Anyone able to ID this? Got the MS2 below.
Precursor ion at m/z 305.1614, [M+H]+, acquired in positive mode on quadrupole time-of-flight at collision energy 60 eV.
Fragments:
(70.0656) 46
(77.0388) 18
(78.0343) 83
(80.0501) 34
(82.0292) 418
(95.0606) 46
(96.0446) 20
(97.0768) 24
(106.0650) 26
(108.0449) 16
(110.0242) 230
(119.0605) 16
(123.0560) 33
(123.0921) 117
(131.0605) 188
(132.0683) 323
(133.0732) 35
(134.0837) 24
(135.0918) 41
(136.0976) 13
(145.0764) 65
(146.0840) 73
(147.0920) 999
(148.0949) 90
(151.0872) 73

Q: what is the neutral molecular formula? C15H20N4O3. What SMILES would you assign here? COC1CC(c2nc(C)c(C)[nH]2)N(C(=O)c2ocnc2C)C1.
